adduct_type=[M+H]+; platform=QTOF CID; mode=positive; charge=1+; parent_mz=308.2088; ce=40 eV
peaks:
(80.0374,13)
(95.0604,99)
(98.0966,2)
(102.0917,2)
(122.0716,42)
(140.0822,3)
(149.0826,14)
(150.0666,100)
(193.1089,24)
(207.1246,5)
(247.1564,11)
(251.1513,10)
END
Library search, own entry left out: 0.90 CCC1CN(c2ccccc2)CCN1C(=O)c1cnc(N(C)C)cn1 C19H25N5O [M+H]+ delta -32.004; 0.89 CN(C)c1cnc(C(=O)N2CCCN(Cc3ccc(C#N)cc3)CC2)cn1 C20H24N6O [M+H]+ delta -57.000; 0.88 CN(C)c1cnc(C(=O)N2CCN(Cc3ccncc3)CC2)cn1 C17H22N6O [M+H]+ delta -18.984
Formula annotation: C15H25N5O2
Write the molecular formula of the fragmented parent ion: C15H26N5O2+
Annotate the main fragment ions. 193.1089 C9H13N4O+, 150.0666 C7H8N3O+, 149.0826 C7H9N4+, 122.0716 C6H8N3+, 95.0604 C5H7N2+
Can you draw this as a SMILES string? CC1CN(C(=O)c2cnc(N(C)C)cn2)CC(C)N1CCO
